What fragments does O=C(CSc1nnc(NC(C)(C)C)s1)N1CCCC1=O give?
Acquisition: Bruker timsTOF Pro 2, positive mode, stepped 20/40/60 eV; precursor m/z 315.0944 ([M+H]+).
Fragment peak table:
30-100%: 173.9793 [C4H4N3OS2+] 230.0420 [C8H12N3OS2+]. 5-30%: 98.0354 126.0553 [C6H8NO2+] 259.0320 [C8H11N4O2S2+] 315.0953 [C12H19N4O2S2+]. 0-5%: 145.9844 [C3H4N3S2+].
